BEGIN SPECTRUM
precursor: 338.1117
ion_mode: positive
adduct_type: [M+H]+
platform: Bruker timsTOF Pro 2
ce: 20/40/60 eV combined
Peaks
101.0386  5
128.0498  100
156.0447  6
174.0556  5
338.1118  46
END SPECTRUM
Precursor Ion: C16H15F3N3O2+
Fragments: 156.0447 C10H6NO+, 128.0498 C9H6N+
Formula: C16H14F3N3O2
Groups: amide; benzene ring; pyridine; pyrrolidine; trifluoromethyl
Smiles: NC(=O)C1CN(C(=O)c2ccc3ccccc3n2)CC1C(F)(F)F
